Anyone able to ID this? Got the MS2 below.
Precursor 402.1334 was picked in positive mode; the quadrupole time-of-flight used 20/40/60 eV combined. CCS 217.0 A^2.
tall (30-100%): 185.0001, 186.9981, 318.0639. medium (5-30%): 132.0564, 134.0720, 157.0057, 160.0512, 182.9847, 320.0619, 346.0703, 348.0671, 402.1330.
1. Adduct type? [M+H]+
2. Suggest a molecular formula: C19H20ClN5O3
3. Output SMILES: COc1cc(C(=O)Nc2ccc(-n3cnnn3)cc2)cc(Cl)c1OCC(C)C
4. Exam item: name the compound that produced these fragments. 3-chloro-5-methoxy-4-(2-methylpropoxy)-N-[4-(1H-1,2,3,4-tetrazol-1-yl)phenyl]benzamide
